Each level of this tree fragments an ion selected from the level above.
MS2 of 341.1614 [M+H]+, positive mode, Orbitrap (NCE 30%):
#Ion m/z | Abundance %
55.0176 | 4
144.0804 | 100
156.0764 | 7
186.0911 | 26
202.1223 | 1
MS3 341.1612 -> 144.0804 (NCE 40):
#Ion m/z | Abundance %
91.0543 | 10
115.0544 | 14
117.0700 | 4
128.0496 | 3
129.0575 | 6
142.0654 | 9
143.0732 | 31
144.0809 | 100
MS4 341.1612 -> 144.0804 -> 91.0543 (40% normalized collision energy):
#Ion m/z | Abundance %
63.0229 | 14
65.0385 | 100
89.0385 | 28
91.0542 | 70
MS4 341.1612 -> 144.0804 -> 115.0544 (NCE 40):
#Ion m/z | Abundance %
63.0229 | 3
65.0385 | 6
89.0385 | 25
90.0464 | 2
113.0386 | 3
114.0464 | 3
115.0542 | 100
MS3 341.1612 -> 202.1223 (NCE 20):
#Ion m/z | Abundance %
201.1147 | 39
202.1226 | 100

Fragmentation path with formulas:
C18H21N4O3+ -(C8H11N3O3)-> C10H10N+ -(C3H3N)-> C7H7+
C18H21N4O3+ -(C8H11N3O3)-> C10H10N+ -(CH3N)-> C9H7+
Q: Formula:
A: C18H20N4O3
Q: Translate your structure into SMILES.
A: C1CN2C(=O)NC(=O)C2CN1C(=O)CCc1c[nH]c2ccc(C)cc12
